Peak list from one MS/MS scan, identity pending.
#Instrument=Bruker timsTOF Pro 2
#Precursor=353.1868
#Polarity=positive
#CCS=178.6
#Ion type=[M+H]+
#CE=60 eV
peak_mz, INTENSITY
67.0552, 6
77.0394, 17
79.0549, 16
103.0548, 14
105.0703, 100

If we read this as [M+H]+, the neutral should be 353.1868 - 1.0073 = 352.1795 Da.
Taking C21H24N2O3 from the 48 candidates at 10 ppm (+2.4 ppm error, RDBE 11).
Breaking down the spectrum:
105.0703 C8H9+, loss of C13H16N2O3
103.0548 C8H7+, loss of C13H18N2O3
79.0549 C6H7+, loss of C15H18N2O3
77.0394 C6H5+, loss of C15H20N2O3; phenyl
67.0552 C5H7+, loss of C16H18N2O3
Likely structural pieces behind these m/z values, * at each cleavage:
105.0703 *Cc1ccccc1C
103.0548 *Cc1ccccc1C
79.0549 *c1ccccc1*
77.0394 *c1ccccc1*
Confirmed: Cc1ccccc1CN(Cc1ccccn1)C(=O)C1CCC(C(=O)O)C1 (C21H24N2O3).
